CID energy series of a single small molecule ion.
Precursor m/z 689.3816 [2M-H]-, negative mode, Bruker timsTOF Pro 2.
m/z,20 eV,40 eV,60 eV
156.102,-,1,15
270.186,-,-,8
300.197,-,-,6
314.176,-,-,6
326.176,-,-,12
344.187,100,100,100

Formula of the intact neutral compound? C20H27NO4. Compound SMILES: N1(C(=O)C2CCCOC2c2ccccc2)CCCC(CCC(=O)O)C1.
